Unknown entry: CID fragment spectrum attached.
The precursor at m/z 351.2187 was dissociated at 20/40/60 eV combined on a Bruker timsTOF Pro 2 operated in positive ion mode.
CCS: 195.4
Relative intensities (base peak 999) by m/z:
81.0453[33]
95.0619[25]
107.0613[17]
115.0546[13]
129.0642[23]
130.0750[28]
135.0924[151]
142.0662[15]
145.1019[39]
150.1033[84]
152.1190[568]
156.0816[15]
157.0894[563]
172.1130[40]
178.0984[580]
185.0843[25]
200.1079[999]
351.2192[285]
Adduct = [M+H]+
Neutral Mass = 350.2107
Fragments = 200.1079 C13H14NO+; 178.0984 C9H12N3O+; 172.1130 C12H14N+; 157.0894 C11H11N+; 152.1190 C8H14N3+; 150.1033 C8H12N3+; 135.0924 C8H11N2+; 81.0453 C4H5N2+
Formula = C21H26N4O
Rdbe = 11
Groups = amide, benzene ring, indole, piperidine, pyrazole
Smiles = CC(C)(C)c1ccc2cc(C(=O)N3CCC(c4ccn[nH]4)CC3)[nH]c2c1
